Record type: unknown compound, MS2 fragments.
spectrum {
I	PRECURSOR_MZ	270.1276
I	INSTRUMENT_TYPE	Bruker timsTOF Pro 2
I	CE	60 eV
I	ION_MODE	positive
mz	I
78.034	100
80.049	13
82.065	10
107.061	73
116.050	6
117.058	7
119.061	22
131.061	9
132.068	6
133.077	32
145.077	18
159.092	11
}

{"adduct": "[M+H]+", "formula": "C12H19N3O2S", "smiles": "CN(C1CCN(c2ccccn2)CC1)S(C)(=O)=O"}
